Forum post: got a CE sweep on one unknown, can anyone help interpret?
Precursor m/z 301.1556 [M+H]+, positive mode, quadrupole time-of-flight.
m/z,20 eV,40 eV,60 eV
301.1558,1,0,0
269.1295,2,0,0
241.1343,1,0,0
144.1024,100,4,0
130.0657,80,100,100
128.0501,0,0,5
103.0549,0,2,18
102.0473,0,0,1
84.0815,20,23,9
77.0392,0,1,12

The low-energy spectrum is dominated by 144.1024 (C7H14NO2+), the high-energy spectrum by 130.0657 (C9H8N+).
- Exercise: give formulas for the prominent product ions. 144.1024 C7H14NO2+; 130.0657 C9H8N+; 84.0815 C5H10N+; 77.0392 C6H5+
- Formula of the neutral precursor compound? C17H20N2O3
- Predicted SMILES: COC(=O)C(C)N(C(=O)Cc1c[nH]c2ccccc12)C1CC1
